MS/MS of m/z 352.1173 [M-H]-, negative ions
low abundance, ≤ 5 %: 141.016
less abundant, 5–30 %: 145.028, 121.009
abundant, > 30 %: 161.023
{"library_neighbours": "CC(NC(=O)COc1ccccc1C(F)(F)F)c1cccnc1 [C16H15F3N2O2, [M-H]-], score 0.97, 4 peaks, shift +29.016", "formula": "C18H18F3NO3", "fragments": "145.028 C7H4F3-; 141.016 C7H3F2O-; 121.009 C7H2FO-", "groups": "amide, methoxy, benzene ring, trifluoromethyl", "smiles": "COCc1cccc(CNC(=O)COc2ccc(C(F)(F)F)cc2)c1", "instrument": "Bruker timsTOF Pro 2", "collision_energy": "60 eV", "ccs": "182.1"}
